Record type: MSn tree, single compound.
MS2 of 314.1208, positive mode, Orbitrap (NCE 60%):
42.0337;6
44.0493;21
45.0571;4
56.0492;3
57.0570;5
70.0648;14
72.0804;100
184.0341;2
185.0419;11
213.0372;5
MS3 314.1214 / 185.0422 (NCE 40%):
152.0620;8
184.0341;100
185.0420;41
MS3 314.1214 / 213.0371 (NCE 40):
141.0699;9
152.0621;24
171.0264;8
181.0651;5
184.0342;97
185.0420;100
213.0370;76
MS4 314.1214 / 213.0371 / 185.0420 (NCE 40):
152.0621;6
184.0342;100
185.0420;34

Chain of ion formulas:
C18H20NO2S+, minus C6H11NO2 gives C12H9S+
C18H20NO2S+, minus C5H11NO gives C13H9OS+, minus CO gives C12H9S+
How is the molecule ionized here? [M+H]+. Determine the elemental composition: C18H19NO2S. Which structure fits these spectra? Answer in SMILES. CN(C)CCOc1ccc2c(c1)Sc1ccccc1CC2=O. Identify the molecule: 7-[2-(dimethylamino)ethoxy]dibenzo[b,f]thiepin-10(11H)-one.
